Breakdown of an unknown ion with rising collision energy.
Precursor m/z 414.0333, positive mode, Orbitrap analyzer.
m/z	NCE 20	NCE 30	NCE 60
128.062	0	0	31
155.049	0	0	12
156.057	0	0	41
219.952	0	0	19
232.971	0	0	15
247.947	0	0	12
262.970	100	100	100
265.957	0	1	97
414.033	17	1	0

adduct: [M+H]+
formula: C20H16BrNO4
smiles: COc1c(C(=O)Nc2ccc3c(c2)OCCO3)cc2ccccc2c1Br
